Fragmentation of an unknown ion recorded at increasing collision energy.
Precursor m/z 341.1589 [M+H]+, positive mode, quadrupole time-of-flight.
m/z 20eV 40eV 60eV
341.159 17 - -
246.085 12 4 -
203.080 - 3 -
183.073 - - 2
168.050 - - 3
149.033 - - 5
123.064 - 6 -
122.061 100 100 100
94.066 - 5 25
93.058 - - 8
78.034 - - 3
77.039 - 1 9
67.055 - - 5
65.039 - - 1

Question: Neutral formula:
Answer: C16H19F3N4O
Question: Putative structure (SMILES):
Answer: Cc1ccn(C)c1C(=O)N1CCCC(c2ncc(C(F)(F)F)[nH]2)C1
